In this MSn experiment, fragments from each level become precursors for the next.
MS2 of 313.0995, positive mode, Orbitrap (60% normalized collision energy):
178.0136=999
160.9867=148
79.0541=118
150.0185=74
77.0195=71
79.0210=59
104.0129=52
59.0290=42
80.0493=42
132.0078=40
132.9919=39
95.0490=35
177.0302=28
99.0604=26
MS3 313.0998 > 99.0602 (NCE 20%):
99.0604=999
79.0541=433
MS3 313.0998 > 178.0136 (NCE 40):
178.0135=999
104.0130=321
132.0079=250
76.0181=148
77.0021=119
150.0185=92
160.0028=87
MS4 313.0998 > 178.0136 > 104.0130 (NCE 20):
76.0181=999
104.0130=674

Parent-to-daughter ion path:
C14H15F2N2O4+ -(C8H7FN2O4)-> C6H8F+
C14H15F2N2O4+ -(C6H11F2N)-> C8H4NO4+ -(C2H2O3)-> C6H2NO+
adduct	[M+H]+
formula	C14H14F2N2O4
smiles	C(C)(CC=C)(NC(=O)c1cc2occ(C(=O)O)c2[nH]1)C(F)F
